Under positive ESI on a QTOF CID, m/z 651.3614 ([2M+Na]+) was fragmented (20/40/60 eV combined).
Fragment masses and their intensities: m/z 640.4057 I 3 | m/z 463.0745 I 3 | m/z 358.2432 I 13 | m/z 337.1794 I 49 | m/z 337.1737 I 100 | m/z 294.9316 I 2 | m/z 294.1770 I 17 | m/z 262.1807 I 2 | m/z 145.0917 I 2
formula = C16H22N6O
fragments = 337.1737 C16H22N6NaO+
